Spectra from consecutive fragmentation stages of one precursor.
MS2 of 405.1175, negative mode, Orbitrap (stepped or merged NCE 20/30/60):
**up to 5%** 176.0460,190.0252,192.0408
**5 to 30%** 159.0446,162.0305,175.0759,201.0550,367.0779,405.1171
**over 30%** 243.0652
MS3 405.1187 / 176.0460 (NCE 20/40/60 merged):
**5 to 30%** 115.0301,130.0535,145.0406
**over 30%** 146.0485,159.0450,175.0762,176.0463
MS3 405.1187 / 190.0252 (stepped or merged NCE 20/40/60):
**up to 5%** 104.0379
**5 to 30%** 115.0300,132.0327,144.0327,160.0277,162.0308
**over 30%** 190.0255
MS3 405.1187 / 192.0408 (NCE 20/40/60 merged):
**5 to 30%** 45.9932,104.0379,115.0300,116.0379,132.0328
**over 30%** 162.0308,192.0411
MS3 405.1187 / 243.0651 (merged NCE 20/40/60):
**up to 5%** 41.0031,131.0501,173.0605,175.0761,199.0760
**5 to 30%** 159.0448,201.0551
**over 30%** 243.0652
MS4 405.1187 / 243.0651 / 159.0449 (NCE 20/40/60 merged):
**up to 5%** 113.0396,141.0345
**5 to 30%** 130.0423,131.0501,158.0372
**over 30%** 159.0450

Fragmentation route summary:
C20H21O9-, minus C6H10O5 gives C14H11O4-, minus C4H4O2 gives C10H7O2-
Adduct: [M-H]-
Formula: C20H22O9
Np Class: Shikimates and Phenylpropanoids; Stilbenoids; Monomeric stilbenes
Smiles: OCC1OC(Oc2cc(O)cc(C=Cc3ccc(O)c(O)c3)c2)C(O)C(O)C1O
Name: Astringin
Reported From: Picea glauca, Vitis vinifera, Picea abies, Picea sitchensis and others
